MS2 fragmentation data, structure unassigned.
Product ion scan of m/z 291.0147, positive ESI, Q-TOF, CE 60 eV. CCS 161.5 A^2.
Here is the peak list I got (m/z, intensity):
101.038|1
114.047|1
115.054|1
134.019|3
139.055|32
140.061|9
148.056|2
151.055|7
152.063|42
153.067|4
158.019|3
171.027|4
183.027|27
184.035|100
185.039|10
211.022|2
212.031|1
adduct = [M+H-H2O]+
formula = C14H12O4S2
smiles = OC(=O)c1ccccc1Sc1ccc(S(C)(=O)=O)cc1
